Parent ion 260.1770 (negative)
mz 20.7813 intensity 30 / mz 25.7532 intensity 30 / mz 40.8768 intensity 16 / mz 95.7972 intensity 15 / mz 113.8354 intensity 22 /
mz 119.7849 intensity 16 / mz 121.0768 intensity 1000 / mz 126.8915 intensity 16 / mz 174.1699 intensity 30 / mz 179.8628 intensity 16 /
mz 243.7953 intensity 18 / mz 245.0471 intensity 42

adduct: [M-H]-
formula: C15H23N3O
fragments: 121.0768 C7H9N2-
rdbe: 6
groups: urea, pyridine
smiles: Cc1ccc(NC(=O)NC(C)(C)C2CCC2)c(C)n1
instrument: Bruker timsTOF Pro 2
collision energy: 40 eV
ccs: 180.8
